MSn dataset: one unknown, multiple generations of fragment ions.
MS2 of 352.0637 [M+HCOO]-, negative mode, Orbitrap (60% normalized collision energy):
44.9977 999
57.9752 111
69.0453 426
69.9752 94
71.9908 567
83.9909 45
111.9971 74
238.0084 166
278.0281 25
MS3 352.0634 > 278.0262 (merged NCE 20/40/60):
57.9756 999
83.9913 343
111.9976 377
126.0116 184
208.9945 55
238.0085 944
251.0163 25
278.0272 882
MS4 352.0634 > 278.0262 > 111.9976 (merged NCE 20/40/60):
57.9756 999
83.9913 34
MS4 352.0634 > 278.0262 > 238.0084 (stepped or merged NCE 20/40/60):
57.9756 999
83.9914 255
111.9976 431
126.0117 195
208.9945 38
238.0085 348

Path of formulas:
C14H15ClN5O2S- -(C3H6O2)-> C11H9ClN5S- -(C2H2N)-> C9H7ClN4S-
1. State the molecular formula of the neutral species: C13H14ClN5S
2. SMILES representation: CCn1c(CNc2ccc(Cl)cc2)nnc1SCC#N
